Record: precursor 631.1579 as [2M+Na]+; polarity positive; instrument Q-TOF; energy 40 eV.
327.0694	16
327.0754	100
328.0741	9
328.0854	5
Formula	C13H12F4N2O2
Precursor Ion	C26H24F8N4NaO4+
